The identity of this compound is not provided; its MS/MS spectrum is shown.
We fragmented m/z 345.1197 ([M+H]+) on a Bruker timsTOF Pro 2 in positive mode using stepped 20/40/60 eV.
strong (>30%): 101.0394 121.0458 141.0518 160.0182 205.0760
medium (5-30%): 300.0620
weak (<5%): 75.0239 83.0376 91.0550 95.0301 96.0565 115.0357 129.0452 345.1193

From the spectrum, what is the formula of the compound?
C14H18F2N4O2S
Present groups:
sulfonamide, benzene ring, aryl fluoride
What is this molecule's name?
2-{1-[(1S)-1-(2,4-difluorophenyl)ethyl]-1H-1,2,3-triazol-4-yl}-N,N-dimethylethane-1-sulfonamide
Output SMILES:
CC(c1ccc(F)cc1F)n1cc(CCS(=O)(=O)N(C)C)nn1
